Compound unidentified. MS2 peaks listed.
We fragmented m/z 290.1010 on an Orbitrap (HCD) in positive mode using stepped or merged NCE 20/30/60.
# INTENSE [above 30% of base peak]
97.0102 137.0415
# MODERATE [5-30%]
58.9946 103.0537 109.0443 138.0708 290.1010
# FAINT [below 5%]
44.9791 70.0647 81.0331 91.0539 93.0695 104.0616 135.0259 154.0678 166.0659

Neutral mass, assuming [M+H-H2O]+: 290.1010 + 17.0033 = 307.1043 Da.
Taking C16H18FNO2S from the 19 candidates at 5 ppm (+0.2 ppm error, RDBE 8).
Which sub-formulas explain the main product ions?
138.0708 C8H9FN+, loss of C8H8OS
137.0415 C8H9S+, loss of C8H8FNO
109.0443 C7H6F+, loss of C9H11NOS; fluorobenzyl
103.0537 C8H7+, loss of C8H10FNOS
97.0102 C5H5S+, loss of C11H12FNO
Annotated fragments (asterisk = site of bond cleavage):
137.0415 *CC(*)(C)Cc1ccsc1
109.0443 *Cc1ccc(F)cc1
97.0102 *Cc1ccsc1
Confirmed: CC(O)(CNC(=O)Cc1ccc(F)cc1)Cc1ccsc1 (C16H18FNO2S).
Note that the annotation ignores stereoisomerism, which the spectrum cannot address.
